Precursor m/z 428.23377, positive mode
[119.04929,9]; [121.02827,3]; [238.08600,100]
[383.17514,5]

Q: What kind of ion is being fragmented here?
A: [M+H]+
Q: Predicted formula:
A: C27H29N3O2
Q: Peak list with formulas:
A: 383.17514 C25H23N2O2+, 238.08600 C15H12NO2+, 119.04929 C8H7O+
Q: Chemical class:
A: Benzene and substituted derivatives / Anilides
Q: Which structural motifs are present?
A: amide, tertiary amine, benzene ring
Q: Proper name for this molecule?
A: Mozavaptan
Q: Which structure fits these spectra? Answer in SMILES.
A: Cc1ccccc1C(=O)Nc1ccc(C(=O)N2CCCC(N(C)C)c3ccccc32)cc1
Q: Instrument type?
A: Orbitrap ID-X
Q: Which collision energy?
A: 30% (normalized)
